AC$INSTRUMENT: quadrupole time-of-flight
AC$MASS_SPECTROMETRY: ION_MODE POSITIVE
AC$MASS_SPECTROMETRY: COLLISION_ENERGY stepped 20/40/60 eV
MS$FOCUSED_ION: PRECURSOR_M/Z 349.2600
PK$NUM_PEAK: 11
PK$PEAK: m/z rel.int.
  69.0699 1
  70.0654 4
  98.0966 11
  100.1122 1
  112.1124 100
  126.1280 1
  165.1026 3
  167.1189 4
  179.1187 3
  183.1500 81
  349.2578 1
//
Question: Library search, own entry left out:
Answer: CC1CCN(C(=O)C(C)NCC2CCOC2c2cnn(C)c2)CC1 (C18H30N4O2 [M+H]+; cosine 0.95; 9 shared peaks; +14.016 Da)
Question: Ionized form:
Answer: [M+H]+
Question: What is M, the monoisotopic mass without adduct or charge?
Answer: 348.2525
Question: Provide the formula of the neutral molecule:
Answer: C19H32N4O2
Question: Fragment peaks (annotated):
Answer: 183.1500 C10H19N2O+, 167.1189 C9H15N2O+, 112.1124 C7H14N+, 98.0966 C6H12N+, 70.0654 C4H8N+
Question: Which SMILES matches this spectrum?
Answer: CCn1cc(C2OCCC2CNC(C)C(=O)N2CCC(C)CC2)cn1
Question: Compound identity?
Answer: 2-({[2-(1-ethyl-1H-pyrazol-4-yl)oxolan-3-yl]methyl}amino)-1-(4-methylpiperidin-1-yl)propan-1-one
